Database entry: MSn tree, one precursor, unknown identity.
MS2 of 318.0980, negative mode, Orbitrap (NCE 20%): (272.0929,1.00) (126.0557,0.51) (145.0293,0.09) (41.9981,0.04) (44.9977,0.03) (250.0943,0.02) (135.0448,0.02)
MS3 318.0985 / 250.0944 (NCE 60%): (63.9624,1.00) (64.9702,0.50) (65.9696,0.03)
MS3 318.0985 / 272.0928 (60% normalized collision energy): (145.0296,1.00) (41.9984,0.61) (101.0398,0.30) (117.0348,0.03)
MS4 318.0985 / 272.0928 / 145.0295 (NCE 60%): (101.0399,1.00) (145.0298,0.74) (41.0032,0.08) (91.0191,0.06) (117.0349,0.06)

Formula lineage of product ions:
C16H16NO6-, minus CH2O2 gives C15H14NO4-, minus C6H9NO2 gives C9H5O2-
Adduct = [M+HCOO]-
Formula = C15H15NO4
Smiles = O=C(NCC1(O)CCC1)c1cc(=O)c2ccccc2o1
Name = N-[(1-hydroxycyclobutyl)methyl]-4-oxo-4H-chromene-2-carboxamide
